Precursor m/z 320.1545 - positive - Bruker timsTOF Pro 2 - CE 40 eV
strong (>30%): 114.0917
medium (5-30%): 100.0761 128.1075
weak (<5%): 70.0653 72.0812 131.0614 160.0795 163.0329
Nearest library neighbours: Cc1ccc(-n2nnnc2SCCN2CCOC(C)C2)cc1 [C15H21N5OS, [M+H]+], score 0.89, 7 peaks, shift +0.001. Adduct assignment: [M+H]+. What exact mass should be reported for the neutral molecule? 319.1467. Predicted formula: C15H21N5OS. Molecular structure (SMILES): N1(CCSc2nnnn2-c2cccc(C)c2)CCOCC1C.
